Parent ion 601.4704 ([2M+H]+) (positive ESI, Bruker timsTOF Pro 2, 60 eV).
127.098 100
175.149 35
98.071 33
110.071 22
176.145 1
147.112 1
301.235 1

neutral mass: 300.2314
formula: C18H28N4
smiles: C(NC(C)(C)c1ccc(C(C)(C)C)cc1)c1nnc(C)n1C
name: [2-(4-tert-butylphenyl)propan-2-yl][(4,5-dimethyl-4H-1,2,4-triazol-3-yl)methyl]amine
